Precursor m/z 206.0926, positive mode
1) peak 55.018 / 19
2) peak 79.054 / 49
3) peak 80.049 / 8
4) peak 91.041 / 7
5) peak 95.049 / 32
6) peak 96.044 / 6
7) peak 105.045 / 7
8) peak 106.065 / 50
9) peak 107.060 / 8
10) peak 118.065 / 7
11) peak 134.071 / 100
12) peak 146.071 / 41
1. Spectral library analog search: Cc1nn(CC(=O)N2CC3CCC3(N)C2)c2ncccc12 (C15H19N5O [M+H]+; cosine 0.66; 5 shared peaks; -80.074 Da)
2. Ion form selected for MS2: [M+H]+
3. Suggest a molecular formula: C10H11N3O2
4. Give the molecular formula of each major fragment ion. 146.071 C8H8N3+, 134.071 C7H8N3+, 55.018 C3H3O+
5. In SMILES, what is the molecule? Cc1cnc2nn(CCC(=O)O)cc2c1
6. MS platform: Orbitrap ID-X
7. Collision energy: NCE 60
